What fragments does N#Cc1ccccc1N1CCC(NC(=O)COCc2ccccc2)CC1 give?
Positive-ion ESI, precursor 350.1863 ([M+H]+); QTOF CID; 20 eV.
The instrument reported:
- >30%: 91.054 [C7H7+] / 183.092 [C12H11N2+] / 275.155 [C19H19N2+] / 350.187 [C21H24N3O2+]
- <5%: 170.096 [C12H12N+] / 185.107 [C12H13N2+]
